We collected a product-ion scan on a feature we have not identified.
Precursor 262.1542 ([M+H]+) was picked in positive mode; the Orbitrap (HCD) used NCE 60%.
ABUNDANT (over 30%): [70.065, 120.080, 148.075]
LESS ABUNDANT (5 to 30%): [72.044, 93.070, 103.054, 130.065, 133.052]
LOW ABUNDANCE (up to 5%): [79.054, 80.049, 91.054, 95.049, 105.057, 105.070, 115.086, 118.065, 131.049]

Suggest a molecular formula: C14H19N3O2
Report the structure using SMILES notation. O=C(NC1CCCc2[nH]c(=O)ccc21)C1CCCN1
